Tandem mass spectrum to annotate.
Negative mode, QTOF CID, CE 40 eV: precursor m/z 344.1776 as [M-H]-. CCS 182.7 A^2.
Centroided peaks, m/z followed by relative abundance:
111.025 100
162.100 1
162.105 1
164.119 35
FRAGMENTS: 164.119 C9H14N3-; 111.025 C6H4FO-
FORMULA: C19H24FN3O2
RDBE: 9
SMILES: Cc1cc(C2CCCN(C(=O)CCCOc3cccc(F)c3)C2)n[nH]1
NAME: 4-(3-fluorophenoxy)-1-[3-(5-methyl-1H-pyrazol-3-yl)piperidin-1-yl]butan-1-one
